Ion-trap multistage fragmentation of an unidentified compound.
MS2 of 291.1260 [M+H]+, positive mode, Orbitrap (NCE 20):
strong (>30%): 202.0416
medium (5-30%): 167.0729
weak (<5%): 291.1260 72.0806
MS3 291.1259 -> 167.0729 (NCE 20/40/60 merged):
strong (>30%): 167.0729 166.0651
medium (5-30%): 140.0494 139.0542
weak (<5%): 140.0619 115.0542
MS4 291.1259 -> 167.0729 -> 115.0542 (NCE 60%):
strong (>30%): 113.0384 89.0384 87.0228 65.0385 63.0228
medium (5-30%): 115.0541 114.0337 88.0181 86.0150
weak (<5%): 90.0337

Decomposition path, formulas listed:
C16H20ClN2O+ -(C4H11ClNO)-> C12H9N+
FORMULA: C16H19ClN2O
CLASS: Benzenoids > Benzene and substituted derivatives > Benzylethers
SMILES: CN(C)CCOC(c1ccc(Cl)cc1)c1ccccn1
NAME: carbinoxamine
